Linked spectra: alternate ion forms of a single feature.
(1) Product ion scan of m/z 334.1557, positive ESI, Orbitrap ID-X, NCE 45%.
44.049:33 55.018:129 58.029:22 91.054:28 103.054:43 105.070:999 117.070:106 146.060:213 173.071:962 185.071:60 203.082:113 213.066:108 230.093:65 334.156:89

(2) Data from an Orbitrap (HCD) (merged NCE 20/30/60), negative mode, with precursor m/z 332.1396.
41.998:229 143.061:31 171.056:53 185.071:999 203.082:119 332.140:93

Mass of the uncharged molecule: 333.1484 from 334.1557 as [M+H]+, 333.1469 from 332.1396 as [M-H]-.
Formula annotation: C20H19N3O2
For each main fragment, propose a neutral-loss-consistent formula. from the [M+H]+ precursor, 213.066 C12H9N2O2+, 173.071 C10H9N2O+, 146.060 C9H8NO+, 105.070 C8H9+, 55.018 C3H3O+
Which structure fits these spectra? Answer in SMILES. c1ccccc1-c1cc(=O)n(CC(=O)NC(C)c2ccccc2)cn1
